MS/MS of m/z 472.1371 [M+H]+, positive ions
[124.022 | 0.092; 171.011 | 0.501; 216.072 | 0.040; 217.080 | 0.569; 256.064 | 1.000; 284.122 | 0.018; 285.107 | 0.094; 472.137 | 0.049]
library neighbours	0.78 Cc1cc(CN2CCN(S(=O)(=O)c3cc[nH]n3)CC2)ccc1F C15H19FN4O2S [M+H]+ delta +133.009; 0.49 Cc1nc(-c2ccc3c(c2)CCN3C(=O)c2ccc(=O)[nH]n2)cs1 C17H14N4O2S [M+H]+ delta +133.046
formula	C23H25N3O4S2
precursor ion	C23H26N3O4S2+
fragments	256.064 C11H14NO4S+, 217.080 C12H13N2S+, 171.011 C7H7O3S+
smiles	COc1ccc(S(=O)(=O)NCCCC(=O)Nc2ccc(Sc3ccc(N)cc3)cc2)cc1
name	BI-6C9
instrument	Orbitrap ID-X
collision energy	15% (normalized)
